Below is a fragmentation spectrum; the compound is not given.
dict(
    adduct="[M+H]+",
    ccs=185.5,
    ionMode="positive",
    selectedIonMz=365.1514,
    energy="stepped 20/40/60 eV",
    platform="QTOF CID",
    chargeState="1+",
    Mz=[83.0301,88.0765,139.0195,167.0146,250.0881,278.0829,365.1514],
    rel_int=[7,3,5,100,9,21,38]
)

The [M+H]+ assignment implies a neutral mass of 365.1514 - 1.0073 = 364.1441 Da.
95 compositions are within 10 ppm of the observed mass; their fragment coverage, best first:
C11H21FN8O3S 0.0 ppm, 100%
C15H22F2N2O6 -1.3 ppm, 100%
C19H17FN6O -1.8 ppm, 100%
C18H21FN2O5 +1.8 ppm, 100%
C16H23F3N2O2S +2.4 ppm, 100%
In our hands C18H21FN2O5 and C15H22F2N2O6 covered the product ions equally; we went with C18H21FN2O5 (+1.8 ppm, RDBE 9).
Assigned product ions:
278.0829 C14H13FNO4+, loss of morpholine (C4H9NO)
250.0881 C13H13FNO3+, loss of C5H9NO2
167.0146 C8H4FO3+, loss of C10H18N2O2
139.0195 C7H4FO2+, loss of C11H18N2O3
88.0765 C4H10NO+, loss of C14H12FNO4
Q: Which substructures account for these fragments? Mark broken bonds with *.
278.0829 *C(=O)C1CCCN(C(=O)c2ccc(C(=O)O)cc2F)C1
250.0881 *C1CCCN(C(=O)c2ccc(C(=O)O)cc2F)C1
167.0146 *C(=O)c1ccc(C(=O)O)cc1F
139.0195 *c1ccc(C(=O)O)cc1F
Compound: 3-fluoro-4-[3-(morpholine-4-carbonyl)piperidine-1-carbonyl]benzoic acid. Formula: C18H21FN2O5. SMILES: C1C(C(=O)N2CCOCC2)CCCN1C(=O)c1ccc(C(=O)O)cc1F.
